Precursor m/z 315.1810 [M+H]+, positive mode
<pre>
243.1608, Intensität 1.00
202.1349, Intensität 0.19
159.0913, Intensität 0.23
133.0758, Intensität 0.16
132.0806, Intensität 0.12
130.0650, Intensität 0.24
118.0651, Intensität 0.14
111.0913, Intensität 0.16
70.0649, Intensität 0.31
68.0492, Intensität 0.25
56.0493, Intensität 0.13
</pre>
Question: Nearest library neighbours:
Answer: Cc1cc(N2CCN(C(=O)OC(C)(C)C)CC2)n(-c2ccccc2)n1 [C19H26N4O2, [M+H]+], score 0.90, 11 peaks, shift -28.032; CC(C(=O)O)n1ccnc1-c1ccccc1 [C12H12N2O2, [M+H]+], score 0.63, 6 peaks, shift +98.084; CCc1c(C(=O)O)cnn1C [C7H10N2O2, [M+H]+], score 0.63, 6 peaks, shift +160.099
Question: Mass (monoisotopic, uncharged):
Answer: 314.1743
Question: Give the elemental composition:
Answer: C17H22N4O2
Question: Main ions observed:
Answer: 243.1608 C14H19N4+; 159.0913 C10H11N2+; 133.0758 C8H9N2+; 70.0649 C4H8N+; 68.0492 C4H6N+
Question: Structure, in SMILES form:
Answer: CCOC(=O)N1CCN(c2cc(C)nn2-c2ccccc2)CC1
Question: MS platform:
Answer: Orbitrap ID-X
Question: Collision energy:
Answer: NCE 60
